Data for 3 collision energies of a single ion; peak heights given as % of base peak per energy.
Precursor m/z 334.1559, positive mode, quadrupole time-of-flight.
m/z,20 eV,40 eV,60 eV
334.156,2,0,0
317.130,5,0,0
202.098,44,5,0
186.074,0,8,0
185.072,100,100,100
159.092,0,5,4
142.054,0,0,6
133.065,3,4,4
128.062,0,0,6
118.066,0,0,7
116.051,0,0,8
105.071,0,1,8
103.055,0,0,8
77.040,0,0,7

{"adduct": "[M+H]+", "fragments": "202.098 C11H12N3O+; 185.072 C11H9N2O+", "formula": "C20H19N3O2", "smiles": "Cn1ncc(C(=O)NC2c3ccccc3CC2O)c1-c1ccccc1"}
